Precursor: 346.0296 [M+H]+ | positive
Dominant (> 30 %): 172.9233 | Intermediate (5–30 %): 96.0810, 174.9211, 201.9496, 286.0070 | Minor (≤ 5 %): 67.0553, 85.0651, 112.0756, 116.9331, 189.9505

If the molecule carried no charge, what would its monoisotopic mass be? 345.0212
Candidate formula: C13H16BrNO5
Which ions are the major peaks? 201.9496 C6H5BrNO2+, 172.9233 C5H2BrO2+, 96.0810 C6H10N+
Which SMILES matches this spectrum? O=C(O)CCN(CC1CCCO1)C(=O)c1ccc(Br)o1
Which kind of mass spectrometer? Bruker timsTOF Pro 2
Which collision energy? 40 eV
Collision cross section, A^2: 165.8
